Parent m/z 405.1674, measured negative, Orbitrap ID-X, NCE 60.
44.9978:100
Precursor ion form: [M+Cl]-. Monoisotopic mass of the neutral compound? 370.1980. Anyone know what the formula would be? C18H25F3N4O. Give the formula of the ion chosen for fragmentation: C18H25ClF3N4O-.
